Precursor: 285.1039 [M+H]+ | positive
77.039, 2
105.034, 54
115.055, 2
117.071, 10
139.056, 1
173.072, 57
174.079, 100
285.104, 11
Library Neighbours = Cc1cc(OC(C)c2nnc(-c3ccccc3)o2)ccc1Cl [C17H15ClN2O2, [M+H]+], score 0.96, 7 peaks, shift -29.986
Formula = C16H13FN2O2
Precursor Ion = C16H14FN2O2+
Groups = benzene ring, aryl fluoride
Smiles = CC(Oc1ccccc1F)c1nnc(-c2ccccc2)o1
Instrument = Bruker timsTOF Pro 2
Collision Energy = 20 eV
Ccs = 163.7
